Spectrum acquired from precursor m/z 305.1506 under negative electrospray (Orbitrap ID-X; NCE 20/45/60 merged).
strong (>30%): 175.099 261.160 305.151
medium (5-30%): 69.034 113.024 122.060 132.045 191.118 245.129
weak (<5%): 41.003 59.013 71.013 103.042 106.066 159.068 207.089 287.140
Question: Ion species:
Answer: [M-H]-
Question: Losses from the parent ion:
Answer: CO2 (carbon dioxide) to 261.160
Question: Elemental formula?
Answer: C16H22N2O4
Question: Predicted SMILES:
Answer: O=C(CCCC(=O)O)Nc1ccc(CN2CCOCC2)cc1
Question: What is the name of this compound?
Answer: 5-{[4-(morpholin-4-ylmethyl)phenyl]amino}-5-oxopentanoic acid
